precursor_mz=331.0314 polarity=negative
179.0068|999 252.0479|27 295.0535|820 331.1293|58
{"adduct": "[M+Cl]-", "candidate_formulas": "C10H11F3N2O5 (0.0 ppm), C9H12N8S2 (-2.1 ppm), C8H16N4O4S2 (+2.4 ppm); 28 CHNOPSFCl formulas within 5 ppm", "formula": "C10H11F3N2O5", "fragments": "295.0535 C10H10F3N2O5-", "smiles": "O=c1[nH]c(=O)n(C2CC(O)C(CO)O2)cc1C(F)(F)F", "name": "Trifluridine", "instrument": "Orbitrap ID-X", "collision_energy": "NCE 20"}
